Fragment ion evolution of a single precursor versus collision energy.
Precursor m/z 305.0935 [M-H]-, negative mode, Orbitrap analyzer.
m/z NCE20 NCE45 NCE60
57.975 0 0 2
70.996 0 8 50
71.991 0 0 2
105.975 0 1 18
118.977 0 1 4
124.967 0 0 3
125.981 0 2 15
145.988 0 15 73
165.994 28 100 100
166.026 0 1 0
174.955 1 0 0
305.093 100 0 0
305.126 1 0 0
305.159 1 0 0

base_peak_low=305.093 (C13H16F3N2OS-); base_peak_high=165.994 (C5H3F3NS-)
- Label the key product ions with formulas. 165.994 C5H3F3NS-; 145.988 C5H2F2NS-; 125.981 C5HFNS-; 105.975 C5NS-
- What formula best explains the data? C13H17F3N2OS
- SMILES: CCC1(CNC(=O)Cc2nc(C(F)(F)F)cs2)CCC1
